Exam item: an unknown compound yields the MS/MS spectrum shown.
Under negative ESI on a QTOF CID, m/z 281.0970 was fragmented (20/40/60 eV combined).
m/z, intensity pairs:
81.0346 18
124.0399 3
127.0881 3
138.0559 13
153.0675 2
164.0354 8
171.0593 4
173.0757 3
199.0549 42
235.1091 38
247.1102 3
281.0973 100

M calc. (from [M-H]-): 281.0970 + 1.0073 = 282.1043 Da
30 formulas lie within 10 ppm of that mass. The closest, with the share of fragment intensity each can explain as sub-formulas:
C13H18N2O3S +1.6 ppm, 100%
C10H19FN2O4S -2.4 ppm, 94%
C8H19ClN6OS +4.7 ppm, 100%
C7H19N6O2PS +5.3 ppm, 100%
Fragment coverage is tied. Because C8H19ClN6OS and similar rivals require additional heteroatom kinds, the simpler C13H18N2O3S is chosen (+1.6 ppm; RDBE 6).
How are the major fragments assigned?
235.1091 C12H15N2O3-, loss of CH2S
199.0549 C8H11N2O2S-, loss of C5H6O
164.0354 C8H6NO3-, loss of C5H11NS
138.0559 C7H8NO2-, loss of C6H9NOS
81.0346 C5H5O-, loss of C8H12N2O2S
Structural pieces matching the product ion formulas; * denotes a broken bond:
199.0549 *C(=O)NCC(=O)NC1CCSCC1
164.0354 *C(=O)CNC(=O)c1ccoc1C
138.0559 *CNC(=O)c1ccoc1C
81.0346 *c1ccoc1C
We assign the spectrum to 2-[(2-methylfuran-3-yl)formamido]-N-(thian-4-yl)acetamide, formula C13H18N2O3S, SMILES S1CCC(NC(=O)CNC(=O)c2ccoc2C)CC1.
